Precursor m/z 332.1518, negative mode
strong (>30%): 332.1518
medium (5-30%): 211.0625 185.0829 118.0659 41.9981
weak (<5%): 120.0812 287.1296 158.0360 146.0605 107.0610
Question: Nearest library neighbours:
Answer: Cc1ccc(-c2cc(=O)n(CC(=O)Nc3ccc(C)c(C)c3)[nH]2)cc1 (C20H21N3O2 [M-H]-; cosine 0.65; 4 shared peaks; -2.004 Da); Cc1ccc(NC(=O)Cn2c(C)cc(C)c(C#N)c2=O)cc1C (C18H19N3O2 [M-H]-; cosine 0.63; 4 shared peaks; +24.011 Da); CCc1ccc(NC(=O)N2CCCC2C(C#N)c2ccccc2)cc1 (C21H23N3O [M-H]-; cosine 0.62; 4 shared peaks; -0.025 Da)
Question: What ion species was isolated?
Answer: [M-H]-
Question: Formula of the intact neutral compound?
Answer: C19H19N5O
Question: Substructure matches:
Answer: amide; aniline nitrogen; benzene ring; pyridine; pyrimidine
Question: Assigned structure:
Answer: Cc1cncc(CCC(=O)Nc2ccc(Nc3ncccn3)cc2)c1
Question: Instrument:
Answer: Orbitrap ID-X, MSn scans merged into one pseudo-MS2
Question: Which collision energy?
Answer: NCE 20/40/45/60 merged
